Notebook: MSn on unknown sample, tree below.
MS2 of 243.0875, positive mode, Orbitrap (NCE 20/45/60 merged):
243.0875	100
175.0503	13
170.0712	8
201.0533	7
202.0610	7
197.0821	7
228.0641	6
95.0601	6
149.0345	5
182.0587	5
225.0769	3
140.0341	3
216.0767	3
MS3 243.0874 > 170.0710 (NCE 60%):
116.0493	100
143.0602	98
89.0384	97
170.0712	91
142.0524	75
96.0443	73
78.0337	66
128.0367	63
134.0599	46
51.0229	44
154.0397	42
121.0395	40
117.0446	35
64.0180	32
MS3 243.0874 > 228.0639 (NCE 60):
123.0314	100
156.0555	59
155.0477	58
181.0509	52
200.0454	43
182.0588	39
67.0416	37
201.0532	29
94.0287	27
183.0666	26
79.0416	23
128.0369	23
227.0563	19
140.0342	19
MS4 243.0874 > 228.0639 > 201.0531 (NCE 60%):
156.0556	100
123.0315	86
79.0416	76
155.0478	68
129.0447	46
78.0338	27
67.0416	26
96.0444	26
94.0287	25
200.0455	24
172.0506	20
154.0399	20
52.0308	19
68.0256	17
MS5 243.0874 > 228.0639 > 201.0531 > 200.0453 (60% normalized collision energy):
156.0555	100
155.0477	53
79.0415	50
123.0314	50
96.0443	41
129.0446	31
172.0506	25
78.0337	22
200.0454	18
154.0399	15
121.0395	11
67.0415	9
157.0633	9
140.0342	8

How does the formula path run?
C12H11N4O2+ -(CH3)-> C11H8N4O2+ -(CHN)-> C10H7N3O2+ -(H)-> C10H6N3O2+
{"adduct": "[M+H]+", "formula": "C12H10N4O2", "smiles": "Cn1cc(-c2cn3ccc(C(=O)O)cc3n2)cn1"}
